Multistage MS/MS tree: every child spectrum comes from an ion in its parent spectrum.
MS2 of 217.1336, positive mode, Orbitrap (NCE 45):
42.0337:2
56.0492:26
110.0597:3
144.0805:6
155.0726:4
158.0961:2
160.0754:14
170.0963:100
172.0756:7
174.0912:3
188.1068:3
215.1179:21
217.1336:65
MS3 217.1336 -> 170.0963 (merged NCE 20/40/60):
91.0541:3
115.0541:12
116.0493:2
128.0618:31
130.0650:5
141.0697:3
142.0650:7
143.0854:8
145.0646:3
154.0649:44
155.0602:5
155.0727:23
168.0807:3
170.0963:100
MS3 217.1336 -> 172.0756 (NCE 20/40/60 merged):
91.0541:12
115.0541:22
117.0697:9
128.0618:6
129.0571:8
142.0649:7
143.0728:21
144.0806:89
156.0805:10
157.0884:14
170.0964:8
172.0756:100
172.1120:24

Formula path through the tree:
C13H17N2O+ -(CH5NO)-> C12H12N+
C13H17N2O+ -(C2H7N)-> C11H10NO+
Precursor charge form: [M+H]+. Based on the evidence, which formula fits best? C13H16N2O. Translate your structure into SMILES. Cc1ccc2c(c1)C1(CCNCC1)C(=O)N2.
